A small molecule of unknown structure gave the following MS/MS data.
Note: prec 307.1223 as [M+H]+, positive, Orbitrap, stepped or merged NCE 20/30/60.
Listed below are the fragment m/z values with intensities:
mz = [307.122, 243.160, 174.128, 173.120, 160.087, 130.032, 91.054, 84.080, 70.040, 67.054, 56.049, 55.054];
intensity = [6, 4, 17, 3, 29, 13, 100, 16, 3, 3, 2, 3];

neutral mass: 306.1150
precursor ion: C14H19N4O2S+
fragments: 130.032 C5H8NOS+, 91.054 C7H7+, 84.080 C5H10N+, 70.040 C2H4N3+
diagnostic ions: 91.054 = benzyl/tropylium, 84.080 = tetrahydropyridinium (piperidine type)
formula: C14H18N4O2S
rdbe: 8
groups: sulfonamide, benzene ring, piperidine
smiles: O=S(=O)(Cc1ccccc1)N1CCC(n2ccnn2)CC1
name: 1-(benzylsulfonyl)-4-(1H-1,2,3-triazol-1-yl)piperidine
